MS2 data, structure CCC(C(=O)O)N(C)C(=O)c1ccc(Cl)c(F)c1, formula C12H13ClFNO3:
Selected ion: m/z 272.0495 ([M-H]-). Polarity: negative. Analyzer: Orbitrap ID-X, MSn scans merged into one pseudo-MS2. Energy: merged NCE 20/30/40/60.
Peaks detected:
**tall** 128.991 [C6H3ClF-],172.077 [C11H10NO-],192.083 [C11H11FNO-],193.030 [C10H6FO3-],208.054 [C11H11ClNO-]
**medium** 108.985 [C6H2Cl-],129.022 [C8H3NO-],149.028 [C8H4FNO-],157.053,164.999,177.059 [C10H8FNO-],272.049 [C12H12ClFNO3-]
